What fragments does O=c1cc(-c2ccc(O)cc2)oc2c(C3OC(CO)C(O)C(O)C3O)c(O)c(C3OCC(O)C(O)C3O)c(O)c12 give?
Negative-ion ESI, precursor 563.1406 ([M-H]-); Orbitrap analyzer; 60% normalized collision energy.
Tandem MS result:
283.0605 11 C16H11O5-
295.0605 11 C17H11O5-
296.0683 29 C17H12O5-
297.0759 81 C17H13O5-
311.0553 16 C17H11O6-
323.0553 19 C18H11O6-
324.0629 12 C18H12O6-
325.0709 54 C18H13O6-
337.0711 17 C19H13O6-
353.0660 100 C19H13O7-
365.0658 25 C20H13O7-
383.0766 52 C20H15O8-
